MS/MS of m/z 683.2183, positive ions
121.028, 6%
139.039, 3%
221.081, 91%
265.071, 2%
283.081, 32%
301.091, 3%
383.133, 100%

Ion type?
[M+H]+
If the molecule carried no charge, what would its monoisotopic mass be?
682.2109
Molecular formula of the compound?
C31H38O17
Hydrogen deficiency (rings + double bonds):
13
Ontology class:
Hydroxycinnamic acids and derivatives
Translate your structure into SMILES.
COc1cc(C=CC(=O)OC2C(O)C(CO)OC2(CO)OC2OC(COC(=O)c3ccc(O)cc3)C(O)C(O)C2O)cc(OC)c1OC
Best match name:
Tenuifoliside A
Best-documented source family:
Polygalaceae
MS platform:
Orbitrap ID-X
Energy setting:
NCE 15%
